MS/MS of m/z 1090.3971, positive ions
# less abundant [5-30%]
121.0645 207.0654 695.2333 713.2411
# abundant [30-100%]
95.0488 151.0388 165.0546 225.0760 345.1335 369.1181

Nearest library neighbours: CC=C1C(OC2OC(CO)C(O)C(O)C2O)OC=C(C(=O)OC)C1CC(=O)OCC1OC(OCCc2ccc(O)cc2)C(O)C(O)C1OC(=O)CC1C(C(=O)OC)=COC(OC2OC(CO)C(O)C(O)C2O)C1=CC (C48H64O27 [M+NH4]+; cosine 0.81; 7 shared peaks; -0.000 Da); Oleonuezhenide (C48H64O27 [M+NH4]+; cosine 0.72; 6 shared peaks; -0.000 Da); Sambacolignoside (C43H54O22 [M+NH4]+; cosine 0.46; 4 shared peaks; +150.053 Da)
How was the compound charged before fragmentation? [M+NH4]+
Provide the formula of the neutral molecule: C48H64O27
Interpreted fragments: 369.1181 C17H21O9+
How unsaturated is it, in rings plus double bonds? 17
Anyone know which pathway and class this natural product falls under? Terpenoids / Monoterpenoids
Structure, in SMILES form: CC=C1C(OC2OC(CO)C(O)C(O)C2O)OC=C(C(=O)OC)C1CC(=O)OCC1OC(OCCc2ccc(OC(=O)CC3C(C(=O)OC)=COC(OC4OC(CO)C(O)C(O)C4O)C3=CC)cc2)C(O)C(O)C1O
Name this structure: GI-3
Give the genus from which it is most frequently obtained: Ligustrum
Instrument: Orbitrap ID-X
CE: stepped or merged NCE 15/20/60
